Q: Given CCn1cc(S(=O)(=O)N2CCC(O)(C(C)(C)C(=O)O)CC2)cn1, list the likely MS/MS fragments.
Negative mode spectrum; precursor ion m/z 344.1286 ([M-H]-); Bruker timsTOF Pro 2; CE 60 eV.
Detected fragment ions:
#m/e;Rel. Int.
77.9653;9
87.0445;100
91.9810;5
93.0448;2
95.0615;40
102.9718;15
131.0179;3
159.0192;2
159.0240;8
Ion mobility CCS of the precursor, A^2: 180.6
